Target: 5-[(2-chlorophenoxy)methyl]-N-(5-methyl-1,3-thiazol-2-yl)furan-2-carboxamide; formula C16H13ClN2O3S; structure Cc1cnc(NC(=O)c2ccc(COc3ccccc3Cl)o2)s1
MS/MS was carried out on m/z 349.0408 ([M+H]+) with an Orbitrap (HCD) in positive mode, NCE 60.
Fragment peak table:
108.0205 ... 100; 80.0256 ... 51; 52.0308 ... 41 C4H4+; 114.0246 ... 34 C4H6N2S+; 204.0353 ... 30 C10H8N2OS+; 222.0460 ... 25 C10H10N2O2S+; 81.0334 ... 24 C5H5O+; 141.0117 ... 17 C5H5N2OS+; 42.0101 ... 8; 165.0482 ... 8 C8H9N2S+; 82.0412 ... 8 C5H6O+; 151.0324 ... 7 C7H7N2S+
